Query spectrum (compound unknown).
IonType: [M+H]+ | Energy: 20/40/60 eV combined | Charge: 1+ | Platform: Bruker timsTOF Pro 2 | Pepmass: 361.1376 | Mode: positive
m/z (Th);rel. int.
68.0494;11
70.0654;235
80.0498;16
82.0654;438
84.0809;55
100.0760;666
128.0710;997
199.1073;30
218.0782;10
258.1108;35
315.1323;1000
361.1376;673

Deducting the [M+H]+ adduct from the precursor gives 361.1376 - 1.0073 = 360.1303 Da.
97 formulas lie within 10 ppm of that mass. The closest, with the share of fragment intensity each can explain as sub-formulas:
C11H17FN8O5 -0.8 ppm, 100%
C13H20F4N2O5 -1.4 ppm, 100%
C16H19F3N2O4 +1.8 ppm, 100%
C14H16N8O4 +2.4 ppm, 100%
Candidates C16H19F3N2O4 and C14H16N8O4 share identical fragment coverage; final call C16H19F3N2O4 (+1.8 ppm, RDBE 7).
What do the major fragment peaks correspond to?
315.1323 C15H18F3N2O2+, loss of formic acid (or H2O + CO) (CH2O2)
128.0710 C6H10NO2+, loss of C10H10F3NO2
100.0760 C5H10NO+, loss of C11H10F3NO3
82.0654 C5H8N+, loss of C11H12F3NO4
70.0654 C4H8N+, loss of C12H12F3NO4; pyrrolinium (proline/pyrrolidine immonium)
Fragmentation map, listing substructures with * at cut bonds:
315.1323 *C1CCCN1CC(=O)NCCOc1ccc(C(F)(F)F)cc1
128.0710 *CN1CCCC1C(=O)O
100.0760 *C(=O)C1CCCN1*
82.0654 *CN1CCCC1*
Match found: C16H19F3N2O4 / O=C(CN1CCCC1C(=O)O)NCCOc1ccc(C(F)(F)F)cc1
